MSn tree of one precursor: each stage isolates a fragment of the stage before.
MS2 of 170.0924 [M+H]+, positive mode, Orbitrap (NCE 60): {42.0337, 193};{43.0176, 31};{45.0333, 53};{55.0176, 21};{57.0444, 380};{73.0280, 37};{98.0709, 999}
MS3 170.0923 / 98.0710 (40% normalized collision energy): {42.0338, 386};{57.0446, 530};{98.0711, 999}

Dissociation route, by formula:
C7H12N3O2+, minus C3H4O2 gives C4H8N3+
Neutral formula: C7H11N3O2
Any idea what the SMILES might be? Cc1nc(C)n(CCC(=O)O)n1
